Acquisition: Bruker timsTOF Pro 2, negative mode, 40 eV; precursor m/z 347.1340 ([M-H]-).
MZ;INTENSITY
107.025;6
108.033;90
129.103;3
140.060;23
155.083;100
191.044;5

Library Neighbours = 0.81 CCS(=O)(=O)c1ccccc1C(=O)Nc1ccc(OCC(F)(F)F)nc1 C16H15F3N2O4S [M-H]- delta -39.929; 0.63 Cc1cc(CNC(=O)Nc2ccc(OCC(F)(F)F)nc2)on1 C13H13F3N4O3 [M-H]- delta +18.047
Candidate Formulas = C15H23F2N2O3P (-0.5 ppm), C14H19F3N4O3 (+1.0 ppm), C13H21FN4O6 (-9.3 ppm); 72 CHNOPSFCl formulas within 10 ppm
Formula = C14H19F3N4O3
Fragments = 155.083 C7H11N2O2-, 140.060 C6H8N2O2-, 108.033 C5H4N2O-
Rdbe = 6
Smiles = CCCNC(=O)C(C)NC(=O)Nc1ccc(OCC(F)(F)F)nc1
Name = N-propyl-2-({[6-(2,2,2-trifluoroethoxy)pyridin-3-yl]carbamoyl}amino)propanamide
